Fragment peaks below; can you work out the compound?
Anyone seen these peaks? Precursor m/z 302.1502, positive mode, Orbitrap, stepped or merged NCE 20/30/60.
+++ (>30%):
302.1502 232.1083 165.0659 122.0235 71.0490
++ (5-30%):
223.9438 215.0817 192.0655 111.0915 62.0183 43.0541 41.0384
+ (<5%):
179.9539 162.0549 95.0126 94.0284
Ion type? [M+H]+
What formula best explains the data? C16H19N3O3
Which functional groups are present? amide; pyridine
Write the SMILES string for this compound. O=C(NCCn1cccc1)c1ccc(OC2CCOC2)nc1
